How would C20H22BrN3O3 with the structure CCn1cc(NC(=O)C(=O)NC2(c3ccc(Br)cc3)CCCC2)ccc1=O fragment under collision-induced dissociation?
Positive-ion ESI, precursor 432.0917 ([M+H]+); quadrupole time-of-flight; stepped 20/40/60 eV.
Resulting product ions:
Big peaks (above 30% of base peak) | 137.0354 [C6H5N2O2+] / 165.0667 [C8H9N2O2+] / 432.0928 [C20H23BrN3O3+]
Mid-size peaks (5-30%) | 119.0245 [C6H3N2O+] / 168.9653 [C7H6Br+] / 210.0880 [C9H12N3O3+]
Small peaks (below 5%) | 223.0123 [C11H12Br+]
